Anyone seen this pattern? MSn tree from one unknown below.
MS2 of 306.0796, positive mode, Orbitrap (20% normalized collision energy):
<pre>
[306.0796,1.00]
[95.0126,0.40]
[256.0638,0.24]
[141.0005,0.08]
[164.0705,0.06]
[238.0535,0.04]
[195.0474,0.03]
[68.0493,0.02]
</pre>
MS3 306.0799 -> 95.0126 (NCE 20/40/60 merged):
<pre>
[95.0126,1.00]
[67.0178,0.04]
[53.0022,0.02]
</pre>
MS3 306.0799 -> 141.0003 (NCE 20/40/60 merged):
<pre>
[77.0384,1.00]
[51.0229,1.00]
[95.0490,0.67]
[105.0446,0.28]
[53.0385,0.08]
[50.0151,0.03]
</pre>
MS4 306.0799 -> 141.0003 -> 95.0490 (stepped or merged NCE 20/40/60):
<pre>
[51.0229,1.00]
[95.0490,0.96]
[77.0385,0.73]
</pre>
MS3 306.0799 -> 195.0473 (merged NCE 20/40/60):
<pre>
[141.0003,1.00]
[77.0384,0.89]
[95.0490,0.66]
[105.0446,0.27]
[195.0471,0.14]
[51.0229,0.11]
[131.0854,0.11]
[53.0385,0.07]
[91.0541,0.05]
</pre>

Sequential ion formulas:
C15H16NO4S+ -(C10H13NO2S)-> C5H3O2+
C15H16NO4S+ -(C9H11NO2)-> C6H5O2S+
C15H16NO4S+ -(C5H5NO2)-> C10H11O2S+
adduct	[M+H]+
formula	C15H15NO4S
smiles	O=C(c1ccco1)N1CCC(S(=O)(=O)c2ccccc2)C1
